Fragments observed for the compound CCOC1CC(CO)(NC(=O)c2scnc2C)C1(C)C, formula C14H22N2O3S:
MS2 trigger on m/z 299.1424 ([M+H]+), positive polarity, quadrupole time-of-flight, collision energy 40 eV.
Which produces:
LARGE (> 30 %) at m/z 100.022 [C4H6NS+], 143.028 [C5H7N2OS+].
MEDIUM (5–30 %) at m/z 73.011, 126.001 [C5H4NOS+], 181.043 [C8H9N2OS+], 199.054 [C8H11N2O2S+].
SMALL (≤ 5 %) at m/z 98.006 [C4H4NS+], 110.097 [C7H12N+], 111.081 [C7H11O+].
